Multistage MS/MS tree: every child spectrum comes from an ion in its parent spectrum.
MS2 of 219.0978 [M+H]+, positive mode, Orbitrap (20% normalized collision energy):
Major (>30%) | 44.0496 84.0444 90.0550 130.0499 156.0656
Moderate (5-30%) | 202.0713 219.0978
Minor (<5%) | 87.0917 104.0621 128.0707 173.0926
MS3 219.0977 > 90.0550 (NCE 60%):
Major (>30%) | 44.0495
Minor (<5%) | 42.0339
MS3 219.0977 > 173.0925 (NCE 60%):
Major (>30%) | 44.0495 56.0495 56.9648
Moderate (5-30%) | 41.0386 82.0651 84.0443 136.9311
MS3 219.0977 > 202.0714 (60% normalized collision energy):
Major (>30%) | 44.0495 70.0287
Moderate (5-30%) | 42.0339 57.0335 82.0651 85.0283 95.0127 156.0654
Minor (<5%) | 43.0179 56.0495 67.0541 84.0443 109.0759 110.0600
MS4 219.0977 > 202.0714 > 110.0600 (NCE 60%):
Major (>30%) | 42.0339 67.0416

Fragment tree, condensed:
C8H15N2O5+ -(C5H7NO3)-> C3H8NO2+
C8H15N2O5+ -(CH2O2)-> C7H13N2O3+
C8H15N2O5+ -(H3N)-> C8H12NO5+ -(C2H4O4)-> C6H8NO+
Proposed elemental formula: C8H14N2O5
State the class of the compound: Organic acids and derivatives > Carboxylic acids and derivatives > Amino acids, peptides, and analogues
Predicted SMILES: CC(NC(=O)CCC(N)C(=O)O)C(=O)O
Record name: Gamma-Glutamylalanine
